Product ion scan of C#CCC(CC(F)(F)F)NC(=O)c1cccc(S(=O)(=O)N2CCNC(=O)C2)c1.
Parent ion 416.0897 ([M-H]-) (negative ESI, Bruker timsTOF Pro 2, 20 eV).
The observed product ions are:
tall, >30%: 184.0078 [C7H6NO3S-],282.0555 [C11H12N3O4S-],318.0425 [C13H11F3NO3S-],396.0843 [C17H16F2N3O4S-],416.0906 [C17H17F3N3O4S-] | medium, 5-30%: 298.0355 [C13H10F2NO3S-],356.0713 [C17H14N3O4S-],376.0787 [C17H15FN3O4S-]
